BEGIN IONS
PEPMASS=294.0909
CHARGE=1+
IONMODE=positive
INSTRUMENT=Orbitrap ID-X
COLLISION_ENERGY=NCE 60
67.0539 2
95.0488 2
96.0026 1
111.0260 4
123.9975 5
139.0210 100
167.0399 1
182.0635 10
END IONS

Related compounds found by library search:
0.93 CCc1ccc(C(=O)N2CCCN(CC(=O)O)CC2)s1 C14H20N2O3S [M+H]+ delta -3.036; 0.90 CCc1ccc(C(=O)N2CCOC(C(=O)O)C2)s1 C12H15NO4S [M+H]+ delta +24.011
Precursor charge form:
[M+H]+
Anyone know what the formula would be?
C13H15N3O3S
Structure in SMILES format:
CCc1ccc(C(=O)NCCn2cnc(C(=O)O)c2)s1
